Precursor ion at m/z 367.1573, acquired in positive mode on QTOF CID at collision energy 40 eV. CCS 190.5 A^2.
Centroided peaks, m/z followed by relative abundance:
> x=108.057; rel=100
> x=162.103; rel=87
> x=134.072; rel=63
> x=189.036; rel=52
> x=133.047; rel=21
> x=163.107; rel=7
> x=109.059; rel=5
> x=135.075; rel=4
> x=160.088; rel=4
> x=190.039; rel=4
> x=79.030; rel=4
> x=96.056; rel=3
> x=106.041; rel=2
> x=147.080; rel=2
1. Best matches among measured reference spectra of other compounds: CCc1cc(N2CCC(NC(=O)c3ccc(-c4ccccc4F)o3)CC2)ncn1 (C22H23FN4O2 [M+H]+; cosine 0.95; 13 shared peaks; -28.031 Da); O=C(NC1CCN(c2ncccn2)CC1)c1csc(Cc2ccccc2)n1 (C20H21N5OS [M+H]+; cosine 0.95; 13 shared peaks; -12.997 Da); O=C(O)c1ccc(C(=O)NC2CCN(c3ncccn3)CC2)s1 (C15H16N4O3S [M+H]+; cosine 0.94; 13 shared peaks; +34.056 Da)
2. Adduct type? [M+H]+
3. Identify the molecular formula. C20H19FN4O2
4. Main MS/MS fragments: 189.036 C11H6FO2+; 133.047 C9H6F+; 96.056 C4H6N3+
5. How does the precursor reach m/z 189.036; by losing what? C9H14N4
6. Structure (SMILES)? N(C(=O)c1ccc(-c2ccccc2F)o1)C1CCN(c2ncccn2)CC1
